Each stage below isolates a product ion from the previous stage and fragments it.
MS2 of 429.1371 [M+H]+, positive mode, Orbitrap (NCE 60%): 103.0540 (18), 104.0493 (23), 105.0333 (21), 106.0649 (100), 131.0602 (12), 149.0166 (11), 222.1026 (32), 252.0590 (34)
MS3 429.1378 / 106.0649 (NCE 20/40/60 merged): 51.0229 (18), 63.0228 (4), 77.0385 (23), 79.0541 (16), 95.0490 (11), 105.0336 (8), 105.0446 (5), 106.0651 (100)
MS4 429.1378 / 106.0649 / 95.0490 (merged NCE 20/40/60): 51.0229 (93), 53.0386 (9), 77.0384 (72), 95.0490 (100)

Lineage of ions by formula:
C24H21N4O2S+, minus C17H13N3O2S gives C7H8N+
formula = C24H20N4O2S
smiles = CC(=O)Nc1ccc(C(=O)CSc2nnc(-c3ccccc3)n2-c2ccccc2)cc1
